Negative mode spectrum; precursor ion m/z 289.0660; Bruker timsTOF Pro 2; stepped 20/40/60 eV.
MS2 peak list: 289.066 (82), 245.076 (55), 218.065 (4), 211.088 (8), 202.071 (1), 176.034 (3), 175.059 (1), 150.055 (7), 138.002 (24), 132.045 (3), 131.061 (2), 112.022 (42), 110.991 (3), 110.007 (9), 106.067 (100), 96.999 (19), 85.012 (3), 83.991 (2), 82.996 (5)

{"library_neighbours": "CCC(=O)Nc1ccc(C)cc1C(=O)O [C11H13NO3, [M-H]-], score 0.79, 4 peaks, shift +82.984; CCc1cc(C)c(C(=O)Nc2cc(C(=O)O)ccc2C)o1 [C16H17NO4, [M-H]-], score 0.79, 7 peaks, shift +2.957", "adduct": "[M-H]-", "candidate_formulas": "C14H14N2O3S (+2.6 ppm), C12H16FO5P (+4.6 ppm), C13H17Cl2FN2 (-6.9 ppm), C8H14ClF3N4O2 (-8.5 ppm); 53 CHNOPSFCl formulas within 10 ppm", "formula": "C14H14N2O3S", "smiles": "Cc1cc(NC(=O)CCc2cscn2)ccc1C(=O)O", "name": "2-methyl-4-[3-(1,3-thiazol-4-yl)propanamido]benzoic acid"}
